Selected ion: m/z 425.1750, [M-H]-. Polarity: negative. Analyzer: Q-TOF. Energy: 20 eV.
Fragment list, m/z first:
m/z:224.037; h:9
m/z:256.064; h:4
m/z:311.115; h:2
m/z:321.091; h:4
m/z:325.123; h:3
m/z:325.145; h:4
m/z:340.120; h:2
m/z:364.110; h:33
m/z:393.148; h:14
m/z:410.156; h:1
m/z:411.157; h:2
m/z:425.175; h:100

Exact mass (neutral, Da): 426.1825
Chemical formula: C20H30N2O6S
Elemental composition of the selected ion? C20H29N2O6S-
Give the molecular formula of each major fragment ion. 393.148 C19H25N2O5S-; 364.110 C17H20N2O5S-; 325.123 C15H21N2O4S-; 321.091 C15H17N2O4S-; 256.064 C11H14NO4S-
SMILES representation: CCC(=O)NCc1cc(S(=O)(=O)N2CC(C)(C)OC3(CCOC3)C2)ccc1OC
